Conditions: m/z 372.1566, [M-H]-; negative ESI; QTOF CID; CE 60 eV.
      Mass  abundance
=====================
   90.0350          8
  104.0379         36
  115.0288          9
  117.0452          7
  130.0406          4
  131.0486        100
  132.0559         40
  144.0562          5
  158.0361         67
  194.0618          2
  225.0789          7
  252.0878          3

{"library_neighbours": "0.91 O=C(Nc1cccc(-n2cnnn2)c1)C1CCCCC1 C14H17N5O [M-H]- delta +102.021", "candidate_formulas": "C11H25ClFN7O4 (-0.5 ppm), C20H19N7O (-3.3 ppm), C13H32N3O3PS2 (+4.3 ppm), C19H23F4NO2 (-7.0 ppm); 76 CHNOPSFCl formulas within 10 ppm", "formula": "C20H19N7O", "smiles": "n1(Cc2ccccc2)nc(C)c(C(=O)Nc2cccc(-n3cnnn3)c2)c1C"}
